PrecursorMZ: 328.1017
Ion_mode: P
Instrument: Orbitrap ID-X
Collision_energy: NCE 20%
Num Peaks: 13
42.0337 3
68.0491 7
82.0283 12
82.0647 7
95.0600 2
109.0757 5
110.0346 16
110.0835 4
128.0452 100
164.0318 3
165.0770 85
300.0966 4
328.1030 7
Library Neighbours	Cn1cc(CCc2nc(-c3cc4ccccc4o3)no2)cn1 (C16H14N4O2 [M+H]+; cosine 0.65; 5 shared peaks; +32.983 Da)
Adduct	[M+H]+
Formula	C13H12F3N5O2
Precursor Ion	C13H13F3N5O2+
Rdbe	9
Smiles	Cn1cc(C(=O)N2CC(Oc3ccnc(C(F)(F)F)c3)C2)nn1
